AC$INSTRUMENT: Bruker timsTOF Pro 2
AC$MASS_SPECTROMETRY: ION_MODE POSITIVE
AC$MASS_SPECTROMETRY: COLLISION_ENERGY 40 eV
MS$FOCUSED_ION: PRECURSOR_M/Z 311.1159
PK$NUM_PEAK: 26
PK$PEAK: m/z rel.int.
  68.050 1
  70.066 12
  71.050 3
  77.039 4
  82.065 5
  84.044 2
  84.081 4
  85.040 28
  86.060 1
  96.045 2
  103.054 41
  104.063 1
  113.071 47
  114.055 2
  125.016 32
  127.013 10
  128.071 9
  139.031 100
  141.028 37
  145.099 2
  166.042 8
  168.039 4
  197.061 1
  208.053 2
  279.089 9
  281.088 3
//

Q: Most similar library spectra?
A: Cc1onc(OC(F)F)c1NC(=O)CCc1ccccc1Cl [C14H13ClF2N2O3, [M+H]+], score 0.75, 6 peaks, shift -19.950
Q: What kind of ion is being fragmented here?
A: [M+H]+
Q: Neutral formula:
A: C15H19ClN2O3
Q: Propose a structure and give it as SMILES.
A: COC(=O)N1CCC(NC(=O)CCc2cccc(Cl)c2)C1
